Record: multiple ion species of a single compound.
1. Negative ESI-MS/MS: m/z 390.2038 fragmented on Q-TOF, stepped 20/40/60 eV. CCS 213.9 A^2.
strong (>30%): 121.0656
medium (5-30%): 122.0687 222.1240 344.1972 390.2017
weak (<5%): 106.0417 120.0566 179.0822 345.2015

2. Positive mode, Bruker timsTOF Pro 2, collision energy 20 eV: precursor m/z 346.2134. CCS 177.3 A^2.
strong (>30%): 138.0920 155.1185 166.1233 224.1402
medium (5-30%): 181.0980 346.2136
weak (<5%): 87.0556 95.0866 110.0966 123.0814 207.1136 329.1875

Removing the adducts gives 345.2056 from 390.2038 as [M+HCOO]-; 345.2061 from 346.2134 as [M+H]+.
Question: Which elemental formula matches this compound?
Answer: C19H27N3O3
Question: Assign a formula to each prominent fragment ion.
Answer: from the [M+H]+ precursor, 224.1402 C11H18N3O2+; 181.0980 C9H13N2O2+; 166.1233 C10H16NO+; 155.1185 C8H15N2O+; 138.0920 C8H12NO+
Question: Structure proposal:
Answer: Cc1cc(C)cc(OCCNC(=O)NC2CCC(=O)NC23CCC3)c1
Question: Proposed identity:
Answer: 1-[2-(3,5-dimethylphenoxy)ethyl]-3-{6-oxo-5-azaspiro[3.5]nonan-9-yl}urea
